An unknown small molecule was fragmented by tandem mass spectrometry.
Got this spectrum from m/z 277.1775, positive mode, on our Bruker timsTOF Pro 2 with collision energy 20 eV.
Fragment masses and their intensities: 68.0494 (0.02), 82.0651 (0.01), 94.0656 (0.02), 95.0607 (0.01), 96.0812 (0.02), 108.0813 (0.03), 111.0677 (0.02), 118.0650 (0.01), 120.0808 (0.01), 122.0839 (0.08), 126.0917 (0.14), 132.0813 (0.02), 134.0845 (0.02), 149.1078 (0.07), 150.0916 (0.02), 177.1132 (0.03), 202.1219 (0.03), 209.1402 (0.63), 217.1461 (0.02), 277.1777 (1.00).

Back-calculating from [M+H]+, 277.1775 - 1.0073 yields a neutral mass of 276.1702 Da.
With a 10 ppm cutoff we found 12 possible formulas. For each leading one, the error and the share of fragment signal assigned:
C13H20N6O +1.3 ppm, 95%
C10H21FN6O2 -2.8 ppm, 33%
C13H28N2S2 +3.0 ppm, 56%
C11H25N4O2P -4.7 ppm, 29%
C12H24N2O5 +6.2 ppm, 18%
Flag: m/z 126.0917 has no C13H28N2S2-derived formula; C13H20N6O gives C7H12NO+.
Consensus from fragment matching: C13H20N6O (+1.3 ppm error, RDBE 7).
With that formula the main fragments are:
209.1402 C10H17N4O+, loss of C3H4N2
149.1078 C9H13N2+, loss of C4H8N4O
126.0917 C7H12NO+, loss of C6H9N5
122.0839 C7H10N2+, loss of C6H11N4O
Identified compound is 4-[(3S,4S)-4-methoxy-1-[2-(1H-pyrazol-1-yl)ethyl]pyrrolidin-3-yl]-1-methyl-1H-1,2,3-triazole; C13H20N6O; COC1CN(CCn2cccn2)CC1c1cn(C)nn1
